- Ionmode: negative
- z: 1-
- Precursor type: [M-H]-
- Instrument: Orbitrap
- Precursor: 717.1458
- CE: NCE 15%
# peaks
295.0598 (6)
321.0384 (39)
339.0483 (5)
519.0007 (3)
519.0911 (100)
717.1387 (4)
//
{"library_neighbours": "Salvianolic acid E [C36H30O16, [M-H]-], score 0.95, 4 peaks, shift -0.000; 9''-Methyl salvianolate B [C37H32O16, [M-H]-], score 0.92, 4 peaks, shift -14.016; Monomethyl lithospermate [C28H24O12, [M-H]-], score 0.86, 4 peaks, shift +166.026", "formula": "C36H30O16", "np_class": "Shikimates and Phenylpropanoids > Lignans", "smiles": "O=C(C=Cc1ccc(O)c2c1C(C(=O)OC(Cc1ccc(O)c(O)c1)C(=O)O)C(c1ccc(O)c(O)c1)O2)OC(Cc1ccc(O)c(O)c1)C(=O)O", "name": "Salvianolic acid B", "main_family": "Lamiaceae"}
